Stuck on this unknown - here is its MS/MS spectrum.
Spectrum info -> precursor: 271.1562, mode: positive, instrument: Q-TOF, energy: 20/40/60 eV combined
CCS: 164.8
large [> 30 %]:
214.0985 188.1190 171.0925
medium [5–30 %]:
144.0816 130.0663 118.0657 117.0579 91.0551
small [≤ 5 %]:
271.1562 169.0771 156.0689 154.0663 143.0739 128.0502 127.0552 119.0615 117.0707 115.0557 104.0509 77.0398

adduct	[M+H]+
neutral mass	270.1481
precursor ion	C15H19N4O+
fragments	214.0985 C12H12N3O+, 188.1190 C11H14N3+, 171.0925 C11H11N2+, 77.0398 C6H5+
diagnostic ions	77.0398 = phenyl
formula	C15H18N4O
rdbe	9
groups	urea; benzene ring; pyrazole
smiles	c1ccccc1-n1ccc(CCNC(=O)NC2CC2)n1
